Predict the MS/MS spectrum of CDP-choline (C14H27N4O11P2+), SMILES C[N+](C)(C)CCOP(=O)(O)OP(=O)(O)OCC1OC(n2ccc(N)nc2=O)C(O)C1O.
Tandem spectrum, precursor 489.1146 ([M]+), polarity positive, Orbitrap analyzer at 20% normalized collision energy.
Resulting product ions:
Big peaks (over 30%) | 184.073, 264.039, 360.060
Mid-size peaks (5 to 30%) | 226.082, 378.071, 489.113
Small peaks (up to 5%) | 246.028, 280.094
